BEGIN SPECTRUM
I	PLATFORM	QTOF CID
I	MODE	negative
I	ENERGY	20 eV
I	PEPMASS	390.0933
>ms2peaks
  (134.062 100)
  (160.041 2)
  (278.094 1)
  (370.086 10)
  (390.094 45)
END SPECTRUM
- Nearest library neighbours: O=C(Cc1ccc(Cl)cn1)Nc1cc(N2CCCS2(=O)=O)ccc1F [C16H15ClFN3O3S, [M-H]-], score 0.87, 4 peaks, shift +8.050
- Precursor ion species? [M-H]-
- Possible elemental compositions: C11H18FN9O2S2 (-0.8 ppm), C18H18FN3O4S (+0.9 ppm), C11H21ClF2N5O4P (+4.6 ppm), C18H21N3O3S2 (-4.7 ppm); 151 CHNOPSFCl formulas within 10 ppm
- what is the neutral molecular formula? C18H18FN3O4S
- Major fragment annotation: 370.086 C18H16N3O4S-; 134.062 C8H8NO-
- Structure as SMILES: NC(=O)c1ccc(CC(=O)Nc2cc(N3CCCS3(=O)=O)ccc2F)cc1
